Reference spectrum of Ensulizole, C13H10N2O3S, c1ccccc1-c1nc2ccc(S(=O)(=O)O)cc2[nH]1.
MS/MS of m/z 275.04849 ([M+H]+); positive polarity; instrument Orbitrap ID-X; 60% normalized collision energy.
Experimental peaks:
# > 30 %
194.08406 [C13H10N2+]
# 5–30 %
193.07623 [C13H9N2+]	195.09189 [C13H11N2+]	275.04935 [C13H11N2O3S+]	211.08716
# ≤ 5 %
226.07448	108.04421	92.04925
